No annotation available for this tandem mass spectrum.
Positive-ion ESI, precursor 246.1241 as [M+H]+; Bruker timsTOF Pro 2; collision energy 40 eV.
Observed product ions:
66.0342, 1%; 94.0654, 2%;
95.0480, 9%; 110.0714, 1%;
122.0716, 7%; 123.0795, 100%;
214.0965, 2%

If [M+H]+ is correct, the neutral compound is 246.1241 - 1.0073 = 245.1168 Da.
10 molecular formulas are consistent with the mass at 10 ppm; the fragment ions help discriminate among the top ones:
C13H15N3O2 +1.6 ppm, 100%
C10H16FN3O3 -3.0 ppm, 100%
C8H16ClN7 +5.1 ppm, 98%
C11H20NO3P -5.1 ppm, 98%
Candidate C13H15N3O2 preferred (+1.6 ppm, RDBE 8); candidates such as C10H16FN3O3 achieve the same coverage only with more heteroatom kinds.
Interpretation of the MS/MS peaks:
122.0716 C6H8N3+, loss of C7H8O2
95.0480 C6H7O+, loss of C7H9N3O
Bond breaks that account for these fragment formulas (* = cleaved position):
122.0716 *Cc1nnc2n1CCC2
Spectrum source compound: COc1ccc(OCc2nnc3n2CCC3)cc1, C13H15N3O2.
